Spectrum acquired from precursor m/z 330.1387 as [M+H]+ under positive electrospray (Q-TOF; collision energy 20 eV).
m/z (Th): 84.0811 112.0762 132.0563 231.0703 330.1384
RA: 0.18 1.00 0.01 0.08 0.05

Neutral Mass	329.1310
Precursor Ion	C16H20N5OS+
Fragments	231.0703 C11H11N4S+; 112.0762 C6H10NO+; 84.0811 C5H10N+
Diagnostic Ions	84.0811 = tetrahydropyridinium (piperidine type)
Formula	C16H19N5OS
Name	1-({[4-(prop-2-en-1-yl)-5-(pyridin-3-yl)-4H-1,2,4-triazol-3-yl]sulfanyl}methyl)piperidin-2-one
Smiles	C=CCn1c(SCN2CCCCC2=O)nnc1-c1cccnc1
